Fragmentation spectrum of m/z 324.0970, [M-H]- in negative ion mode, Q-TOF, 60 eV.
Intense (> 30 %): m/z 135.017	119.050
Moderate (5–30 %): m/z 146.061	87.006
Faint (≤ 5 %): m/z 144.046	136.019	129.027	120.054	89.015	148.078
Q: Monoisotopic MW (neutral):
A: 325.1038
Q: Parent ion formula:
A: C15H13F3N3O2-
Q: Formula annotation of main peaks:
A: 146.061 C9H8NO-; 135.017 C4H2F3N2-; 119.050 C8H7O-
Q: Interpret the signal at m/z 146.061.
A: C9H8NO-
Q: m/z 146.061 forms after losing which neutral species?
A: C6H5F3N2O
Q: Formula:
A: C15H14F3N3O2
Q: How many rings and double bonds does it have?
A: 9
Q: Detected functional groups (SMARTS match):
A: amide, phenol, benzene ring, pyrazole, trifluoromethyl
Q: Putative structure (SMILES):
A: O=C(Cn1ccc(C(F)(F)F)n1)N1CCc2ccc(O)cc2C1
